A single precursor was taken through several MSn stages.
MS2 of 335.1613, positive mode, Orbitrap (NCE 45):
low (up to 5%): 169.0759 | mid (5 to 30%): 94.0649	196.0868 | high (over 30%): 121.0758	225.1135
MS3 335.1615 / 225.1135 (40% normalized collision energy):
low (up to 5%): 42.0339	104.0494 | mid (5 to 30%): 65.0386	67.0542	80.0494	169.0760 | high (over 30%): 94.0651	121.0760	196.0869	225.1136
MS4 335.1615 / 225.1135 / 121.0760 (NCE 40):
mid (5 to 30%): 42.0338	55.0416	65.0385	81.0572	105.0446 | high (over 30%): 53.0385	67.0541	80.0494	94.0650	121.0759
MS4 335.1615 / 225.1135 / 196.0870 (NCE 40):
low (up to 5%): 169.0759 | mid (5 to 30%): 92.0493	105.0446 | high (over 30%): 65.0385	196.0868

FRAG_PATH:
C18H19N6O+, minus C5H6N2O gives C13H13N4+, minus C6H4N2 gives C7H9N2+
C18H19N6O+, minus C5H6N2O gives C13H13N4+, minus CH3N gives C12H10N3+
Question: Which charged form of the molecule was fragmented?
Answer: [M+H]+
Question: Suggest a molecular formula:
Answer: C18H18N6O
Question: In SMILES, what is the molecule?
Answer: c1cncc(-c2nc3c(c(NCc4nc(C5CC5)no4)n2)CCC3)c1
